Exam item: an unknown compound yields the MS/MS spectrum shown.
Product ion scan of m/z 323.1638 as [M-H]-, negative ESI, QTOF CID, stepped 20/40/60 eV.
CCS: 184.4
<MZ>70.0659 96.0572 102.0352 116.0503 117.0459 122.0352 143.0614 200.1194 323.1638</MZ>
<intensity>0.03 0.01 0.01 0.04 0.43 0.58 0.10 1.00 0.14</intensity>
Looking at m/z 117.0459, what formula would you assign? C7H5N2-. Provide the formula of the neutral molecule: C17H20N6O. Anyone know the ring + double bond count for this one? 11. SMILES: N#Cc1ccccc1N1CCCN(C(=O)NCc2cc[nH]n2)CC1.
